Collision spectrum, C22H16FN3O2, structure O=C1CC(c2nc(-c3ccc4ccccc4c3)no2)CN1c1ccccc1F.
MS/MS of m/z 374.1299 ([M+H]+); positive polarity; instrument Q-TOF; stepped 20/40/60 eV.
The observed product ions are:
|mass/charge|Rel. Int.|
|---|---|
|77.0387|8|
|95.0293|6|
|103.0546|2|
|109.0450|3|
|122.0405|36|
|124.0561|80|
|127.0545|10|
|130.0655|5|
|135.0483|7|
|150.0354|3|
|150.0717|19|
|169.0767|20|
|178.0668|100|
|206.0617|22|
|251.0822|4|
|374.1305|10|
Collision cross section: 193.1
